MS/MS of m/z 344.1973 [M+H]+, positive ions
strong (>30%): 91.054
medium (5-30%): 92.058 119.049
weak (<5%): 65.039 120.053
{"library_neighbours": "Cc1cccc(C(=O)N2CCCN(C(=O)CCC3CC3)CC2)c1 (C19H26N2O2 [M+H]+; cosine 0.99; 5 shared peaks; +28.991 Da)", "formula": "C19H25N3O3", "fragments": "119.049 C8H7O+; 91.054 C7H7+; 65.039 C5H5+", "smiles": "Cc1ccccc1C(=O)NC(c1nc(C(C)C)no1)C1CCOCC1", "name": "2-methyl-N-[(oxan-4-yl)[3-(propan-2-yl)-1,2,4-oxadiazol-5-yl]methyl]benzamide", "instrument": "Bruker timsTOF Pro 2", "collision_energy": "60 eV", "ccs": "183.9"}
